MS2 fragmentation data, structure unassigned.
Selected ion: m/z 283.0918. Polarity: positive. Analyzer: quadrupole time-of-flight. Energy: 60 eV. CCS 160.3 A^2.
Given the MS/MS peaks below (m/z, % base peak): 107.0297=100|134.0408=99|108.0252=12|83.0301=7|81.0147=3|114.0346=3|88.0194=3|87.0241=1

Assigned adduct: [M+H]+. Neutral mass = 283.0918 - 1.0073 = 282.0845 Da.
35 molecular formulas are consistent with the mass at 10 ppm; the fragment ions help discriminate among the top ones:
C11H9F3N6 +1.6 ppm, 100%
C10H16F2N2O3S -1.6 ppm, 56%
C13H15FN2O2S +2.5 ppm, 100%
C8H10F4N6O -2.5 ppm, 100%
C10H13F3N2O4 +6.3 ppm, 56%
While C13H15FN2O2S and C11H9F3N6 explain an equal share of the peaks, the assignment goes to C13H15FN2O2S (+2.5 ppm, RDBE 7).
Peak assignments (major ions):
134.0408 C8H5FN+, loss of C5H11NO2S
107.0297 C7H4F+, loss of C6H12N2O2S
Q: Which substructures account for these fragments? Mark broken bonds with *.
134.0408 *Cc1ccc(F)cc1C#N
107.0297 *Cc1ccc(F)cc1*
Answer: C13H15FN2O2S, N#Cc1cc(F)ccc1CN1CCCS(=O)(=O)CC1
